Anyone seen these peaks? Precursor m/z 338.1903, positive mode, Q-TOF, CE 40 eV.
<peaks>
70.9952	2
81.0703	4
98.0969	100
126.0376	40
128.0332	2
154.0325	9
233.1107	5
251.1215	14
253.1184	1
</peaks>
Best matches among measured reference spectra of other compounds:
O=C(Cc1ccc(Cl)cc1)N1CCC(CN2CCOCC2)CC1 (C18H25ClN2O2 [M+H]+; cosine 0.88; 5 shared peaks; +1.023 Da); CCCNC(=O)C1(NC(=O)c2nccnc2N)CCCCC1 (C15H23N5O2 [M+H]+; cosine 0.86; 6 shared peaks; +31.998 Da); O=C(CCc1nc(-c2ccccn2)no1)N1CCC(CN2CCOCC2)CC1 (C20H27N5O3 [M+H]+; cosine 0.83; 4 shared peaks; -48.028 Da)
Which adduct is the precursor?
[M+H]+
Monoisotopic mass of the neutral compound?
337.1824
Candidate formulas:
C17H24F5N (+0.4 ppm), C17H27N3O2S (+1.9 ppm), C16H32ClNO2S (-3.6 ppm); 29 CHNOPSFCl formulas within 10 ppm
Suggest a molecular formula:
C17H27N3O2S
Number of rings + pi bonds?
6
Which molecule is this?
1-[2-(2-ethyl-1,3-thiazol-4-yl)acetamido]-N-propylcyclohexane-1-carboxamide
Canonical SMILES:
CCCNC(=O)C1(NC(=O)Cc2csc(CC)n2)CCCCC1
